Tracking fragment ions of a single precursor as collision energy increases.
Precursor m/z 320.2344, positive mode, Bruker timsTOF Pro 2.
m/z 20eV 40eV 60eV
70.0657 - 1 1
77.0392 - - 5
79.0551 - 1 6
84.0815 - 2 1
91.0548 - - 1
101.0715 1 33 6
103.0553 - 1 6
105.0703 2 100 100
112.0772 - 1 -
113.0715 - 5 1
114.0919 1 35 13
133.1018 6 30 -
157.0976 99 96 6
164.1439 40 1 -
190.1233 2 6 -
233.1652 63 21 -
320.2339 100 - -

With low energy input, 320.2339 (C18H30N3O2+) is the prominent product ion; with high energy input, 105.0703 (C8H9+) is.
So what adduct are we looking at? [M+H]+. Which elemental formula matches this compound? C18H29N3O2. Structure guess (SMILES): Cc1ccc(CC(C)N(C)C(=O)NCCN2CCOCC2)cc1.
